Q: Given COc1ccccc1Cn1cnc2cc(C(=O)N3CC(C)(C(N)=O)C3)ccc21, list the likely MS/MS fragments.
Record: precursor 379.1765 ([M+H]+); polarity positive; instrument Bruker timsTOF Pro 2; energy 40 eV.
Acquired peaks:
mass = { 77.038, 91.055, 93.070, 121.065 };
abundance = { 2, 90, 18, 100 };
annotation = ["C6H5+", "C7H7+", "C7H9+", "C8H9O+"]
